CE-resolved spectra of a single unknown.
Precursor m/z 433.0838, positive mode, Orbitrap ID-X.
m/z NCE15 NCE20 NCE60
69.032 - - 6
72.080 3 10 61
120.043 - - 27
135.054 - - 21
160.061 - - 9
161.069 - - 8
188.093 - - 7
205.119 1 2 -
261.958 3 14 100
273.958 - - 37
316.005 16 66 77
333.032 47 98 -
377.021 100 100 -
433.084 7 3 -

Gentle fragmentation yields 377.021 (C10H14IN6O2+) as the main ion, while stronger fragmentation makes 261.958 (C5H5IN5+) the main ion.
{"adduct": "[M+H]+", "formula": "C14H21IN6O2", "smiles": "CC(C)(C)OC(=O)NCCCCn1nc(I)c2c(N)ncnc21"}
